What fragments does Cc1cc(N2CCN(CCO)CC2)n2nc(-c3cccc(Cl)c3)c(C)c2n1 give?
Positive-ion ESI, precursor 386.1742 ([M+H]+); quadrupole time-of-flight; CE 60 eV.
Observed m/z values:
1) {107.0610, 16}
2) {109.0769, 14} = C6H9N2+
3) {119.0612, 32}
4) {121.0770, 64}
5) {135.0915, 48}
6) {136.0894, 13}
7) {148.0884, 33}
8) {162.1036, 100}
9) {188.1159, 14}
10) {222.1033, 15} = C14H12N3+
11) {232.0643, 19}
12) {258.0803, 25} = C14H13ClN3+
13) {271.0831, 13}
14) {285.0909, 16} = C15H14ClN4+
15) {299.1065, 33} = C16H16ClN4+
Collision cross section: 201.5
